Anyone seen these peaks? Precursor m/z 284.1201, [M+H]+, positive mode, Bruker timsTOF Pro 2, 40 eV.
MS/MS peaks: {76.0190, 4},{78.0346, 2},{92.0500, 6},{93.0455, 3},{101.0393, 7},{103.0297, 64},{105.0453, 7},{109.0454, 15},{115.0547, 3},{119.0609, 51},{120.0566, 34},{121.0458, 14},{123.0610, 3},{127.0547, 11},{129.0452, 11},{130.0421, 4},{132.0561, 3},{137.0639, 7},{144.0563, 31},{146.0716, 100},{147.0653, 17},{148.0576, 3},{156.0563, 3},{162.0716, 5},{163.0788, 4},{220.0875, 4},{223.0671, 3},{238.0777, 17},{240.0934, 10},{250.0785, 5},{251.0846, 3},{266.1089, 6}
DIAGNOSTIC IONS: 109.0454 = fluorobenzyl
FORMULA: C16H14FN3O
GROUPS: aniline nitrogen; nitrile; benzene ring; pyridine; morpholine; aryl fluoride
SMILES: N#Cc1ccc(N2CCOC(c3ccc(F)cc3)C2)nc1
